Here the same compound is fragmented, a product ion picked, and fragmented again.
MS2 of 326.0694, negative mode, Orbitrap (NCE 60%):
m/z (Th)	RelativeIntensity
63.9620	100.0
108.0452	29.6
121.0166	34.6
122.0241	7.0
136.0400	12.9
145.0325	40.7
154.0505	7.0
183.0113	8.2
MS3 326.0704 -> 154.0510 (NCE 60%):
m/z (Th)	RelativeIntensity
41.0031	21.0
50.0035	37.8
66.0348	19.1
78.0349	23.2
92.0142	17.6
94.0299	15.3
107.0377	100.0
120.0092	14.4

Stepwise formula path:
C14H16NO6S- -(C7H8O3S)-> C7H8NO3-
1. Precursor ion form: [M-H]-
2. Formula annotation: C14H17NO6S
3. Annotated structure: COc1cc(C(=O)O)cc(NS(=O)(=O)C2=CCCCC2)c1O
